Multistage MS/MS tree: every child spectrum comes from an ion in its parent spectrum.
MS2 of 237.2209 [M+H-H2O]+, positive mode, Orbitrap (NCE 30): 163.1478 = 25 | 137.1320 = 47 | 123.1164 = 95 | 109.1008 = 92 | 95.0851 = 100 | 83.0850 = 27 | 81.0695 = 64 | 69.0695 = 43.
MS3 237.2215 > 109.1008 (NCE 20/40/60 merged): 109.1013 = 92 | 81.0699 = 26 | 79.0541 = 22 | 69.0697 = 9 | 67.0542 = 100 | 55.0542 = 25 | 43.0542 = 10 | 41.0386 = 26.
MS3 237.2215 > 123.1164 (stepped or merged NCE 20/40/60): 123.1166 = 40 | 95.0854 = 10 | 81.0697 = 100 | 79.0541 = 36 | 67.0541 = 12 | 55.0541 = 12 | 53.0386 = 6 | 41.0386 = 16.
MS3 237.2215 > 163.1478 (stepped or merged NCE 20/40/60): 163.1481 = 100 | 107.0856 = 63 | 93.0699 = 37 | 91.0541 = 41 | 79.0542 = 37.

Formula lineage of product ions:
C16H29O+ -(C8H16O)-> C8H13+
C16H29O+ -(C7H14O)-> C9H15+
C16H29O+ -(C4H10O)-> C12H19+
- Determine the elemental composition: C16H30O2
- Likely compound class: Organic oxygen compounds / Organooxygen compounds
- Annotation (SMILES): CC1(C)CCCC2(C)C1CCC(C)(O)C2CCO
- Common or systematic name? Ambroxdiol
